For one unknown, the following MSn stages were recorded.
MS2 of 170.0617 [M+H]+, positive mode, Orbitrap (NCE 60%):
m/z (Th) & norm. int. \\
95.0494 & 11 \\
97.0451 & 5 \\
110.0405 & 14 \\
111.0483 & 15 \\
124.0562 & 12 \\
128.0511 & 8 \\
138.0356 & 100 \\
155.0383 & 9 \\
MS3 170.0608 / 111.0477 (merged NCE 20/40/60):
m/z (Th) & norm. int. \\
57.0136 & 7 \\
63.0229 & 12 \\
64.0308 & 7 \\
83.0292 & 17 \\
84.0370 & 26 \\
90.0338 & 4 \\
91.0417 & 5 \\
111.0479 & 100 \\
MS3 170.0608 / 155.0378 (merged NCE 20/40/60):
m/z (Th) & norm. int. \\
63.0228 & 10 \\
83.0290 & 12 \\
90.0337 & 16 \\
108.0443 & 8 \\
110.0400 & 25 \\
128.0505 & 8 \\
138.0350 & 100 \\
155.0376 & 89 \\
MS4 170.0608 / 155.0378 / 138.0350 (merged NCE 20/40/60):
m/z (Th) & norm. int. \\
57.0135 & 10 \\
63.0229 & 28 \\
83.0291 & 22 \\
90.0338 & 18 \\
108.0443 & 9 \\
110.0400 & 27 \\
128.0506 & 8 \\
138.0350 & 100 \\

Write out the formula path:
C8H9FNO2+, minus C2H3O2 gives C6H6FN+
C8H9FNO2+, minus CH3 gives C7H6FNO2+, minus HO gives C7H5FNO+
What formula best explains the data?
C8H8FNO2
Write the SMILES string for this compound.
CNc1ccc(C(=O)O)cc1F
